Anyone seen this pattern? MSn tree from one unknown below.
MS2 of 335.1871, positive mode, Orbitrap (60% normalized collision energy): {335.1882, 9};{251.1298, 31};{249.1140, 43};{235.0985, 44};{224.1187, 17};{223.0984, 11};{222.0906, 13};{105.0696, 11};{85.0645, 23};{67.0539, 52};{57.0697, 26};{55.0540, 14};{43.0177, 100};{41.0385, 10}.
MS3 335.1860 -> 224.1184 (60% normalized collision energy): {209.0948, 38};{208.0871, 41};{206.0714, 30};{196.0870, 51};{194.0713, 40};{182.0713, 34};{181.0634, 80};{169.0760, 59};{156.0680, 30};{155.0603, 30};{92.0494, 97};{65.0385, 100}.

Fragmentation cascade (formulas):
C20H23N4O+ -(C6H9NO)-> C14H14N3+
adduct	[M+H]+
formula	C20H22N4O
smiles	c12ccccc1nc1c(C#N)c(C)c(CC)c(NCC3CCCO3)n12
